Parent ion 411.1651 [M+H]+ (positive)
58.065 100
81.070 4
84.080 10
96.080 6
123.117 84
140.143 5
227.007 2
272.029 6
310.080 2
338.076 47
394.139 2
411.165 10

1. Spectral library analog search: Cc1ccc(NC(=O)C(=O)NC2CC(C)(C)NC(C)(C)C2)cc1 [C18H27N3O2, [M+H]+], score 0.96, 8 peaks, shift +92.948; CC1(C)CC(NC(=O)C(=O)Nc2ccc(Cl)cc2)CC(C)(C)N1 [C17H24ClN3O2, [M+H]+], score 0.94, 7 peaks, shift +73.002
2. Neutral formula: C20H31BrN2O2
3. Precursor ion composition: C20H32BrN2O2+
4. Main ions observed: 338.076 C16H21BrNO2+; 272.029 C11H15BrNO2+; 140.143 C9H18N+; 123.117 C9H15+; 96.080 C6H10N+; 84.080 C5H10N+; 81.070 C6H9+; 58.065 C3H8N+
5. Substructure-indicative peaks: 84.080 = tetrahydropyridinium (piperidine type)
6. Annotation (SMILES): CC(C)c1ccc(OCC(=O)NC2CC(C)(C)NC(C)(C)C2)c(Br)c1
7. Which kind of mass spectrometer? Orbitrap ID-X
8. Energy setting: 30% (normalized)
